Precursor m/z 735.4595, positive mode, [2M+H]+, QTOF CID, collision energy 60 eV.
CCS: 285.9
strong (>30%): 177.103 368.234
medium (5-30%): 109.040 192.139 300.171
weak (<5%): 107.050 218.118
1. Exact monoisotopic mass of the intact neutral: 367.2260
2. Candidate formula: C22H29N3O2
3. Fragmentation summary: 368.234 C22H30N3O2+, 177.103 C10H13N2O+, 109.040 C5H5N2O+
4. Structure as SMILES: c1ccc(OCC2CCN(C(=O)c3cnn(C4CCCC4)c3C)CC2)cc1
